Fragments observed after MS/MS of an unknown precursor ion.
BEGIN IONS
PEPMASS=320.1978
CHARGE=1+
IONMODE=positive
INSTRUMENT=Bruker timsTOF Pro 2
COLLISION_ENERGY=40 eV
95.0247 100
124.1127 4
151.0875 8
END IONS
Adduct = [M+H]+
Neutral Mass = 319.1896
Precursor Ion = C17H26N3O3+
Fragments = 151.0875 C8H11N2O+; 124.1127 C8H14N+; 95.0247 C4H3N2O+
Formula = C17H25N3O3
Rdbe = 7
Groups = carboxylic acid; amide; pyrrolidine; pyrazole
Smiles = CC(C)(C)n1cc(C(=O)N2C(C(=O)O)CC3CCCCC32)cn1
Name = 1-(1-tert-butyl-1H-pyrazole-4-carbonyl)-octahydro-1H-indole-2-carboxylic acid
